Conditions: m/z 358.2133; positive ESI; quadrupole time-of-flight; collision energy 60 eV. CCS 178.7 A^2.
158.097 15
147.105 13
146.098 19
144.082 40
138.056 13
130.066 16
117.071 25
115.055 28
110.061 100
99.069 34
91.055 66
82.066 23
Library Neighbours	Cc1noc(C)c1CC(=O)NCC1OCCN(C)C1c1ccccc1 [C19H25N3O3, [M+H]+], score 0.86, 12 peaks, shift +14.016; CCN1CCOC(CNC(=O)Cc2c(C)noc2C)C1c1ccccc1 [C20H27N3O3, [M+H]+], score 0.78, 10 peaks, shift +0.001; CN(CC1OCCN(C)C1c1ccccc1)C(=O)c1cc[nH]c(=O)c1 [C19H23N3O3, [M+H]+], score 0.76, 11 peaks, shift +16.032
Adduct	[M+H]+
Candidate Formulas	C12H29ClFN7O2 (+1.4 ppm), C20H27N3O3 (+2.2 ppm), C18H29F2N3S (+2.8 ppm), C18H24FN7 (-4.8 ppm), C18H26F3N3O (+9.0 ppm); 41 CHNOPSFCl formulas within 10 ppm
Formula	C20H27N3O3
Smiles	Cc1noc(C)c1CC(=O)N(C)CC1OCCN(C)C1c1ccccc1
